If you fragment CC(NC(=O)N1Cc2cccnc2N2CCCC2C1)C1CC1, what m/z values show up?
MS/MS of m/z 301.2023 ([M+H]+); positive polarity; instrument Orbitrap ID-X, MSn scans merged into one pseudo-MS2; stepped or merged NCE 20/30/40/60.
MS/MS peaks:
301.2027:406 216.1132:203 190.1338:999 173.1073:875 161.1072:163 159.0915:125 147.0916:56 145.0759:93 132.0681:82 121.0759:120 110.0599:163 65.0385:81
